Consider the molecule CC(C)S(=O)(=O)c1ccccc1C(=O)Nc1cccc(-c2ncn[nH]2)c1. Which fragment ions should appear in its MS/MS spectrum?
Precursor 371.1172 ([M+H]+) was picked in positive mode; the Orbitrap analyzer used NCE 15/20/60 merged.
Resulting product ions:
Ion m/z,intensity (%)
85.0103,3
97.0104,9
104.0254,9
105.0332,4
113.0053,6
121.0282,3
125.0053,2
141.0004,6
168.9955,100
211.0426,71
371.1175,7
